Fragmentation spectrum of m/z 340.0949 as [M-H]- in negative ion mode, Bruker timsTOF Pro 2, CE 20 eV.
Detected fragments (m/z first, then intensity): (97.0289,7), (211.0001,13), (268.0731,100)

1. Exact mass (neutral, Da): 341.1030
2. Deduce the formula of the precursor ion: C16H19ClNO5-
3. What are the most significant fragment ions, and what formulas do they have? 268.0731 C13H15ClNO3-, 97.0289 C5H5O2-
4. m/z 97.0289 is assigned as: C5H5O2-
5. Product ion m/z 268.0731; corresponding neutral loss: C3H4O2
6. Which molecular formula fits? C16H20ClNO5
7. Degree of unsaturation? 7
8. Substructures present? carboxylic acid; amide; benzene ring; aryl chloride
9. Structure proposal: CC(C)COc1ccc(NC(=O)C2(C(=O)O)CCCO2)cc1Cl
